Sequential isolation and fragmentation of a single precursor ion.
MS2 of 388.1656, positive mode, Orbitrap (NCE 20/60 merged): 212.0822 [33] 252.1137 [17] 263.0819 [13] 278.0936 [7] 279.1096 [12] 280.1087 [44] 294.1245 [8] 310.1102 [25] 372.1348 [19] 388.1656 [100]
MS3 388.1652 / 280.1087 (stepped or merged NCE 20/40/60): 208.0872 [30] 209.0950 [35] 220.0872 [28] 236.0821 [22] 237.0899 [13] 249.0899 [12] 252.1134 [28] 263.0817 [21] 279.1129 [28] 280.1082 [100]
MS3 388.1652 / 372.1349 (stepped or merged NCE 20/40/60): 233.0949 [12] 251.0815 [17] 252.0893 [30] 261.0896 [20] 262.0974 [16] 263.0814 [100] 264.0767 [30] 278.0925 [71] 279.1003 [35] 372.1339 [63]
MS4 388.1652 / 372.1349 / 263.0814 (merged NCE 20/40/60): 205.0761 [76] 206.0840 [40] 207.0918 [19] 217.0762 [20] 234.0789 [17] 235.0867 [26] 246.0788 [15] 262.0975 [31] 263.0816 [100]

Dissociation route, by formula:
C23H22N3O3+, minus C7H8O gives C16H14N3O2+
C23H22N3O3+, minus CH4 gives C22H18N3O3+, minus C6H7NO gives C16H11N2O2+
{"adduct": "[M+H]+", "formula": "C23H21N3O3", "smiles": "c1(Oc2ccccc2)ccc(Nc2ncnc3cc(OC)c(OC)cc23)c(C)c1", "name": "APS-2-79"}
